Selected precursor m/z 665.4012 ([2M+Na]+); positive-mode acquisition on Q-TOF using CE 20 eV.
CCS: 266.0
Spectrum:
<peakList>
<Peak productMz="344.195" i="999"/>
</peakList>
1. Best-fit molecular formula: C17H27N3O3
2. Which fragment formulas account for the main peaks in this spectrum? 344.195 C17H27N3NaO3+
